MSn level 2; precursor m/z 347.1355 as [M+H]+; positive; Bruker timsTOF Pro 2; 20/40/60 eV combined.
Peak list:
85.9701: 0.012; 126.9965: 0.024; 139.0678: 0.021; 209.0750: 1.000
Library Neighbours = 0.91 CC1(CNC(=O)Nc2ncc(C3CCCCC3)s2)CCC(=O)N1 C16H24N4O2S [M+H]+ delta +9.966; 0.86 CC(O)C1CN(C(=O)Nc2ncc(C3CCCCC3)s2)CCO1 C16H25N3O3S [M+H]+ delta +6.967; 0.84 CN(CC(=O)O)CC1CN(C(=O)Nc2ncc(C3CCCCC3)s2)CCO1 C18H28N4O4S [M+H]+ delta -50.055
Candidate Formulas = C14H20F2N4O2S (+2.1 ppm), C18H25Cl2FO (+4.5 ppm), C11H24F2N4O2S2 (-7.7 ppm), C21H24Cl2 (+7.9 ppm), C8H21Cl2FN10 (-8.5 ppm); 80 CHNOPSFCl formulas within 10 ppm
Formula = C14H20F2N4O2S
Smiles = FC(F)CNC(=O)CNC(=O)Nc1ncc(C2CCCCC2)s1
